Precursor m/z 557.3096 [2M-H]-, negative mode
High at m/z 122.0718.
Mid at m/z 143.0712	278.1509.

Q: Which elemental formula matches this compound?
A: C14H21N3O3
Q: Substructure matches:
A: carboxylic acid, pyrimidine
Q: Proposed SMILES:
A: C1CC(C(CNc2cc(C)nc(C)n2)C(=O)O)CCO1
Q: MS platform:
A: Bruker timsTOF Pro 2
Q: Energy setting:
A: 60 eV
Q: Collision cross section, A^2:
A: 234.9
